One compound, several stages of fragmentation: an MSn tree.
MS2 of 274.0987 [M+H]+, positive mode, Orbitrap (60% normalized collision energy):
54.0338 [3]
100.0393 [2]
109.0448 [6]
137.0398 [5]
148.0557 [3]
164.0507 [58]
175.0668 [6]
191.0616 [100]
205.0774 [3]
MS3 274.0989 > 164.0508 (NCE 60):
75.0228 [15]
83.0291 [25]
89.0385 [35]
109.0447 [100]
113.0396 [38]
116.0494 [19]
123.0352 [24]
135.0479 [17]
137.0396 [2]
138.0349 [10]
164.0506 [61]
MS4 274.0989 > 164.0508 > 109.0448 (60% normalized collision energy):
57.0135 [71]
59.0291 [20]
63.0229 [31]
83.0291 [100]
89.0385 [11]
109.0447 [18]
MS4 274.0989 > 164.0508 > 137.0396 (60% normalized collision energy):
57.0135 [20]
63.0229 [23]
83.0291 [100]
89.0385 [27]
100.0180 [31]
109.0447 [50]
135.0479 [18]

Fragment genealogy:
C14H13FN3O2+ -(C5H6N2O)-> C9H7FNO+ -(C2HNO)-> C7H6F+
C14H13FN3O2+ -(C5H6N2O)-> C9H7FNO+ -(CHN)-> C8H6FO+
1. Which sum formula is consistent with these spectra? C14H12FN3O2
2. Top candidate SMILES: o1ccc(COc2cc(F)ccc2-c2ccnn2C)n1
